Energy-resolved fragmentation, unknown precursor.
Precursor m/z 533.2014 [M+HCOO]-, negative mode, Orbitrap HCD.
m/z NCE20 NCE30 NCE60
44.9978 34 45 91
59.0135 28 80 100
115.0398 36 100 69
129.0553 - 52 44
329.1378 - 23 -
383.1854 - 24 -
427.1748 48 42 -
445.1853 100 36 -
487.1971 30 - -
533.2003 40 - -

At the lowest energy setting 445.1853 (C24H29O8-) is the base peak; at the highest, 59.0135 (C2H3O2-) is.
Formula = C26H32O9
Smiles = O=C1OC(c2ccoc2)C2(C)CC(O)C3C4(C)C(O)CC(=O)OC(C)(C)C4CC(=O)C3(C)C23OC13
